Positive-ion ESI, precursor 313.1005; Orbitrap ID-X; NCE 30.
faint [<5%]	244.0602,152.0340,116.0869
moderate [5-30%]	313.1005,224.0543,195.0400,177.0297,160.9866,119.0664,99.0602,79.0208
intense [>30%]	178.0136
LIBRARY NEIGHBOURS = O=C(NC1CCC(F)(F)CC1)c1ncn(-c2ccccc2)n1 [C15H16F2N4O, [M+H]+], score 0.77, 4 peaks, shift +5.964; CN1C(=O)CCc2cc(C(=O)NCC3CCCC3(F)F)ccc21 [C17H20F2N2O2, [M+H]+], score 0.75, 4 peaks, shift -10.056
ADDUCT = [M+H]+
NEUTRAL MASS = 312.0922
FORMULA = C14H14F2N2O4
PRECURSOR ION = C14H15F2N2O4+
FRAGMENTS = 195.0400 C8H7N2O4+; 178.0136 C8H4NO4+; 177.0297 C8H5N2O3+; 160.9866 C8HO4+; 99.0602 C6H8F+
GROUPS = carboxylic acid, amide, furan
SMILES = C=CCC(C)(NC(=O)c1cc2occ(C(=O)O)c2[nH]1)C(F)F
